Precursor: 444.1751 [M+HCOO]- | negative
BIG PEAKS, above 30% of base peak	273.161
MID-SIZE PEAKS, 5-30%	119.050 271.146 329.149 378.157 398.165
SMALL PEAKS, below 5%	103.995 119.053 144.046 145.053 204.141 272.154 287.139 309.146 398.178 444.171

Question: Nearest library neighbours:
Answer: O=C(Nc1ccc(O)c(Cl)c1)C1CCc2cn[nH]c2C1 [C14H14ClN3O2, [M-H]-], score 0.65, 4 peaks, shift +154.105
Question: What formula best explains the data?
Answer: C19H24F3N3O3
Question: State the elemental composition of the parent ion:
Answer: C20H25F3N3O5-
Question: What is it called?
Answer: 3-[4-oxo-3-(2,2,2-trifluoroethyl)imidazolidine-1-carbonyl]-N,N-dipropylbenzamide
Question: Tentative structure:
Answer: CCCN(CCC)C(=O)c1cccc(C(=O)N2CC(=O)N(CC(F)(F)F)C2)c1
Question: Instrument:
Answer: Bruker timsTOF Pro 2
Question: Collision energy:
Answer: stepped 20/40/60 eV
Question: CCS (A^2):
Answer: 197.6
